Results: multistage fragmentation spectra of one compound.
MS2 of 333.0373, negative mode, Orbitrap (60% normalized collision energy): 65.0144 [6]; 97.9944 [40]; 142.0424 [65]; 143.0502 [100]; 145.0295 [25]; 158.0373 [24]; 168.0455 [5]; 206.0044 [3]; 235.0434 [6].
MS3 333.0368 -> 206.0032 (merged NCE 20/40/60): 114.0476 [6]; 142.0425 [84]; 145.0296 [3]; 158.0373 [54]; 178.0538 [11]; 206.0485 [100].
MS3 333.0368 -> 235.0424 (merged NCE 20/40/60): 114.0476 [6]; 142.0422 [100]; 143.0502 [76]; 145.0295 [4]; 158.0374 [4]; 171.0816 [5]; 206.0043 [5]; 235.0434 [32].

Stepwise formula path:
C15H13N2O3S2- -(C5H7N2S)-> C10H6O3S-
C15H13N2O3S2- -(C3H2N2S)-> C12H11O3S-
Adduct	[M-H]-
Formula	C15H14N2O3S2
Smiles	n1ccsc1NS(=O)(=O)c1ccc(OCC)c2ccccc12
